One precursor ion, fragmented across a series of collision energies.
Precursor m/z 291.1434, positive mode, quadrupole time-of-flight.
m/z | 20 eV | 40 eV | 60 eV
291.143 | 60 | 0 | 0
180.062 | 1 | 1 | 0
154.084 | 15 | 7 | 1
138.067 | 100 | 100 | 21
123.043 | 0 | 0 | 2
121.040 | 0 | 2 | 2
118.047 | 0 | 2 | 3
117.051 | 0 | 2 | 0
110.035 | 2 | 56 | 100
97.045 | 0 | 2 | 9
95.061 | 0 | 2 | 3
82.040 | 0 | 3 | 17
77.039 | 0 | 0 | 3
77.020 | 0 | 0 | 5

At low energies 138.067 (C6H8N3O+) dominates the spectrum; 110.035 (C4H4N3O+) does so at high energies.
adduct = [M+H]+
formula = C12H17F3N4O
smiles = CCn1cc(NC(=O)N2CCC(C(F)(F)F)CC2)cn1
name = N-(1-ethyl-1H-pyrazol-4-yl)-4-(trifluoromethyl)piperidine-1-carboxamide
